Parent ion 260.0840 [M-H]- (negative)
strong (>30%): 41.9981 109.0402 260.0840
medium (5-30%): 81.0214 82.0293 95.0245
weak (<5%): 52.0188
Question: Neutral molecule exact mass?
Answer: 261.0914
Question: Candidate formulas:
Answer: C13H12FN3O2 (-0.3 ppm), C14H16NO2P (-2.3 ppm), C8H15F4N3S (-3.8 ppm), C16H11N3O (+4.1 ppm), C10H13F2N3O3 (-4.7 ppm); 11 CHNOPSFCl formulas within 5 ppm
Question: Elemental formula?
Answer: C13H12FN3O2
Question: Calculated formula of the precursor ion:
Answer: C13H11FN3O2-
Question: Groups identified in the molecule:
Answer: amide, benzene ring, pyrimidine, aryl fluoride
Question: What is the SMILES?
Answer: Cc1cc(NC(=O)Cn2cccnc2=O)ccc1F
Question: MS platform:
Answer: Orbitrap ID-X
Question: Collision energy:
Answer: merged NCE 20/30/60
